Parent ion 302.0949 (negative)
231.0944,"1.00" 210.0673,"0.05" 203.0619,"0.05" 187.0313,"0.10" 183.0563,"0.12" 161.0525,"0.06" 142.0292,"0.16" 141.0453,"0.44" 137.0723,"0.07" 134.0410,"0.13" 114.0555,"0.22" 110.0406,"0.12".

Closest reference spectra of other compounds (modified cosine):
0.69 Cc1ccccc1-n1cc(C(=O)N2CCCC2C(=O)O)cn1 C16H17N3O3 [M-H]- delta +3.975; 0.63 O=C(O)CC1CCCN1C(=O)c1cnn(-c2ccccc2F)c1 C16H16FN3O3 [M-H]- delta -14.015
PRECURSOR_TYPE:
[M-H]-
Candidate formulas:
C15H14FN3O3 (+0.8 ppm), C12H21ClF3NS (-4.5 ppm), C10H23ClFN3S2 (+5.2 ppm), C9H16F3N3O5 (-6.7 ppm); 47 CHNOPSFCl formulas within 10 ppm
Elemental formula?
C15H14FN3O3
SMILES:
O=C(O)C1CCCN1C(=O)c1cnn(-c2ccccc2F)c1
MS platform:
Bruker timsTOF Pro 2
CE:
40 eV
Collision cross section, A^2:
170.9
